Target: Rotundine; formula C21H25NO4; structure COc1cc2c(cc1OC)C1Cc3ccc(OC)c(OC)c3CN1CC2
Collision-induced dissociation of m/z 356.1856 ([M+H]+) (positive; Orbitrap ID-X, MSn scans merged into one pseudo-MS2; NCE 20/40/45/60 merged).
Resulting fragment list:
Strong | 192.1018 [C11H14NO2+]
Medium | 176.0706 [C10H10NO2+]; 148.0756 [C9H10NO+]; 131.0729 [C9H9N+]; 165.0910 [C10H13O2+]; 177.0784 [C10H11NO2+]; 356.1855 [C21H26NO4+]; 150.0674 [C9H10O2+]
Weak | 130.0651 [C9H8N+]; 146.0600 [C9H8NO+]; 91.0542 [C7H7+]; 159.0678 [C10H9NO+]
